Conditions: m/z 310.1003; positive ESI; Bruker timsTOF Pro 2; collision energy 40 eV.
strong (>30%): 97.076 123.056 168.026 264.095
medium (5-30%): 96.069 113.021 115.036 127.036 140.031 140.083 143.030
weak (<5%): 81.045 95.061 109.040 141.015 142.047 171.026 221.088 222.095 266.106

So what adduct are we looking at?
[M+H]+
Which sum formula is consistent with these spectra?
C14H13F2N3O3
Which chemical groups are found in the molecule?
carboxylic acid, amide, benzene ring, pyrazole, aryl fluoride
SMILES:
Cc1cc(C(=O)NC(C(=O)O)c2ccc(F)c(F)c2)n(C)n1
